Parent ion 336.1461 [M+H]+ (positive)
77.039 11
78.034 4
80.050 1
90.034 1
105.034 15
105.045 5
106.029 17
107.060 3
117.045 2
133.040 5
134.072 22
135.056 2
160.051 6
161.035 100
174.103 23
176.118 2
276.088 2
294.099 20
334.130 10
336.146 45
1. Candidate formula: C18H17N5O2
2. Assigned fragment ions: 174.103 C10H12N3+, 161.035 C8H5N2O2+, 134.072 C7H8N3+
3. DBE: 13
4. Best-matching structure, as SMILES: CC(C)n1ncc2ccc(NC(=O)c3cc(-c4ccco4)[nH]n3)cc21
5. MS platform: Bruker timsTOF Pro 2
6. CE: stepped 20/40/60 eV
7. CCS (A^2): 186.2
